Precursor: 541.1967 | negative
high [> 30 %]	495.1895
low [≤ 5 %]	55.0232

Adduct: [M+HCOO]-
Formula: C25H29ClN6O3
Fragments: 495.1895 C25H28ClN6O3-
Neutral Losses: CH2O2 (formic acid from the adduct) to 495.1895
Smiles: CCC(=O)Nc1cccc(Oc2nc(Nc3ccc(N4CCN(C)CC4)cc3OC)ncc2Cl)c1
Instrument: Orbitrap ID-X
Collision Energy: 15% (normalized)
